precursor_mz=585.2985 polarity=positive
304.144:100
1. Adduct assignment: [2M+Na]+
2. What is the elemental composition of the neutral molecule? C14H20FN3O2
3. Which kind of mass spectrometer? Bruker timsTOF Pro 2
4. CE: 20 eV
5. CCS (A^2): 231.9
